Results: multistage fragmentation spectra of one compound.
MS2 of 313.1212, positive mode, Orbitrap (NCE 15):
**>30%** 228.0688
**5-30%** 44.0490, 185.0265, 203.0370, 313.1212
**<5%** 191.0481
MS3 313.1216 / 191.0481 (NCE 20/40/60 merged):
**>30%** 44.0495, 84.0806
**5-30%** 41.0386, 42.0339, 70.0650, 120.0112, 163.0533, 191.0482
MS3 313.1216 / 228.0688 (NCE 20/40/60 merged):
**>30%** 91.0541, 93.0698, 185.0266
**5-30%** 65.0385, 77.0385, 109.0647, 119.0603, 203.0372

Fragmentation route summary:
C14H21N2O4S+, minus C8H10O gives C6H11N2O3S+
C14H21N2O4S+, minus C4H7NO gives C10H14NO3S+
ADDUCT: [M+H]+
FORMULA: C14H20N2O4S
SMILES: C(C(=O)NC1CC1)N(C)S(=O)(=O)c1cc(C)ccc1OC
